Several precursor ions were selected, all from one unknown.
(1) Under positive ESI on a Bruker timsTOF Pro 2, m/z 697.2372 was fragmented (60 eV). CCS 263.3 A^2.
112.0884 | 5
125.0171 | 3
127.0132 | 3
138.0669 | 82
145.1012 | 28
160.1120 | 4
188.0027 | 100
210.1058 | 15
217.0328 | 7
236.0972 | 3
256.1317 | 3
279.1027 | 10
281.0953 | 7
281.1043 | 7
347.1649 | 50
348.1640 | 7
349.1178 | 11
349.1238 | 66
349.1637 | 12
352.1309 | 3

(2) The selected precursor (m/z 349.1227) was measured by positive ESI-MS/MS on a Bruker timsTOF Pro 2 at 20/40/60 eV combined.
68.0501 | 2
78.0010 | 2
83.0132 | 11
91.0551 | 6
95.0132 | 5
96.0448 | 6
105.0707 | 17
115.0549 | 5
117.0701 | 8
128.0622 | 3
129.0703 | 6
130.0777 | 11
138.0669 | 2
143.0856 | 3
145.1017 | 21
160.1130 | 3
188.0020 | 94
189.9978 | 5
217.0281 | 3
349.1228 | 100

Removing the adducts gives 348.1150 from 697.2372 as [2M+H]+, 348.1154 from 349.1227 as [M+H]+.
formula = C17H20N2O4S
fragments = from the [2M+H]+ precursor, 188.0027 C6H6NO4S+; 160.1120 C11H14N+; 145.1012 C11H13+
smiles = CNS(=O)(=O)c1cc(C(=O)N2CCC(c3ccccc3C)C2)co1
